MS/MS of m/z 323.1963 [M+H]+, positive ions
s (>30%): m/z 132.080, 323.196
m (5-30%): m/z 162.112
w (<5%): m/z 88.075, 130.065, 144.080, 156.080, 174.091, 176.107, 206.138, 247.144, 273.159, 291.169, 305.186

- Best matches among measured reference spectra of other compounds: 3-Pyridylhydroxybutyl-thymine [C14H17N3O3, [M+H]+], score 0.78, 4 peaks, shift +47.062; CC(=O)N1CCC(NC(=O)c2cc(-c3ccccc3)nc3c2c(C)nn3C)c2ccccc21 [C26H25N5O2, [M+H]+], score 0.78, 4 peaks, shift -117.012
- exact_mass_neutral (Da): 322.1893
- Composition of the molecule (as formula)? C17H26N2O4
- Exercise: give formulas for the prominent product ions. 176.107 C11H14NO+, 162.112 C7H16NO3+, 132.080 C9H10N+, 130.065 C9H8N+
- Proposed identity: 1-[(2-HYDROXY-3-METHOXYPROPYL)(2-HYDROXYETHYL)AMINO]-3-(1H-INDOL-1-YL)PROPAN-2-OL
- Putative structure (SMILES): COCC(O)CN(CCO)CC(O)Cn1ccc2ccccc21
- Instrument: Orbitrap ID-X
- CE: NCE 20%
